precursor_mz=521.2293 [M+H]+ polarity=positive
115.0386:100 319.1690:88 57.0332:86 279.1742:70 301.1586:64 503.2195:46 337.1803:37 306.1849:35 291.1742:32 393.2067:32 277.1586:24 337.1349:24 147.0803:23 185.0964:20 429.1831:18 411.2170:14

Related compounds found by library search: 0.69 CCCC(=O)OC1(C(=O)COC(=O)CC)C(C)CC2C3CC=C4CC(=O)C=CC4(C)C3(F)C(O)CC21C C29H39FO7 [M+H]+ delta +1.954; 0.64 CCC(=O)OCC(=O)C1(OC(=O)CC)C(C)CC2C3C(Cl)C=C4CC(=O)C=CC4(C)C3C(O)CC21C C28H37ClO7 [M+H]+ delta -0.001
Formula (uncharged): C28H37ClO7
Major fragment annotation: 503.2195 C28H36ClO6+; 115.0386 C5H7O3+; 57.0332 C3H5O+
Chemical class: Pregnane steroids
Proposed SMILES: CCC(=O)OCC(=O)C1(OC(=O)CC)C(C)CC2C3CCC4=CC(=O)C=CC4(C)C3(Cl)C(O)CC21C
Name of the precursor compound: Beclomethasone dipropionate
MS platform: Orbitrap ID-X
Collision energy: NCE 15
